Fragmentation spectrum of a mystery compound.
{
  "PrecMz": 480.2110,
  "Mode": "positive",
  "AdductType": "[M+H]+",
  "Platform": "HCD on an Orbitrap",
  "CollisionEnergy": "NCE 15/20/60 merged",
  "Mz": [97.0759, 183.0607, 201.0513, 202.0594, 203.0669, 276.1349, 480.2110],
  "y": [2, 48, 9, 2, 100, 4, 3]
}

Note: [M+H]+ assumed; M = 480.2110 - 1.0073 = 479.2037 Da.
116 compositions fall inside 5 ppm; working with C27H27F2N3O3 (+3.5 ppm; RDBE 15).
Product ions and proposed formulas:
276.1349 C14H18N3O3+, loss of C13H10F2
203.0669 C13H9F2+, loss of C14H19N3O3
201.0513 C13H7F2+, loss of C14H21N3O3
183.0607 C13H8F+, loss of C14H20FN3O3
The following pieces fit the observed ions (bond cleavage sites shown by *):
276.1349 *N1CCN(CC(=O)Nc2ccccc2C(=O)OC)CC1
203.0669 *C(c1ccc(F)cc1)c1ccc(F)cc1
201.0513 *C(c1ccc(F)cc1)c1ccc(F)cc1
The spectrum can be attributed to methyl 2-[({4-[bis(4-fluorophenyl)methyl]-1-piperazinyl}acetyl)amino]benzoate, C27H27F2N3O3, COC(=O)c1ccccc1NC(=O)CN1CCN(C(c2ccc(F)cc2)c2ccc(F)cc2)CC1.
